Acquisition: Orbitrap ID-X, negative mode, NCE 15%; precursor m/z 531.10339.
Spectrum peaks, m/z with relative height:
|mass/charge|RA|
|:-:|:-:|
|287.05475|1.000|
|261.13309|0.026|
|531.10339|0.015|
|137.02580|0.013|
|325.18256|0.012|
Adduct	[M-H]-
Neutral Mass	532.1118
Candidate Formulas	C13H26Cl2F4N10S2 (+1.9 ppm), C27H20N2O10 (-2.1 ppm), C23H25ClN6O3S2 (-2.1 ppm), C30H21N4O2PS (-3.0 ppm), C15H26F2O18 (+3.7 ppm); 332 CHNOPSFCl formulas within 5 ppm
Formula	C27H20N2O10
Precursor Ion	C27H19N2O10-
Class	Diphenylethers
Name	Dethiosecoemestrin
Smiles	COc1ccc(C(=O)OC2C=COC=C3C=C4C(=O)N(C)C(=O)C(=O)N4C32)cc1Oc1cc(C=O)ccc1O
